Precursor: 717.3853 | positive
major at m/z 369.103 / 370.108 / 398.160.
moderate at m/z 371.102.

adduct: [2M+H]+
neutral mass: 358.1893
formula: C20H26N2O4
instrument: Bruker timsTOF Pro 2
collision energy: 20 eV
ccs: 252.2
